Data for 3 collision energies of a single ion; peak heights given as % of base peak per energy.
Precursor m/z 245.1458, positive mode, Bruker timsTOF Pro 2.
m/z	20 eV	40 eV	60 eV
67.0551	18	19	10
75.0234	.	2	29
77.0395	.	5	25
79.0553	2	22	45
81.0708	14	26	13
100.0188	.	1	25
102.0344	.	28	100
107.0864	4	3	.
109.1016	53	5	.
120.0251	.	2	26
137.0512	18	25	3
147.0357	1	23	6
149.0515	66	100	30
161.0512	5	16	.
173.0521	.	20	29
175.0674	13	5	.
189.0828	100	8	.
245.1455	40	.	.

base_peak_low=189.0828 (C11H10FN2+); base_peak_high=102.0344 (C7H4N+)
Adduct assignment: [M+H-H2O]+. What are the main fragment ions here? 189.0828 C11H10FN2+, 175.0674 C10H8FN2+, 173.0521 C10H6FN2+, 161.0512 C9H6FN2+, 149.0515 C8H6FN2+, 147.0357 C8H4FN2+, 137.0512 C7H6FN2+, 120.0251 C7H3FN+. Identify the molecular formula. C15H19FN2O. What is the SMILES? CC(C)C(O)C1(CNc2ccc(C#N)cc2F)CC1.
